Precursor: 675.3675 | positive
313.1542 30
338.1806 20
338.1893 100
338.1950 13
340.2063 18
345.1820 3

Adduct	[2M+H]+
Formula	C20H23N3O2
Instrument	Bruker timsTOF Pro 2
Collision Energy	20 eV
Ccs	252.6
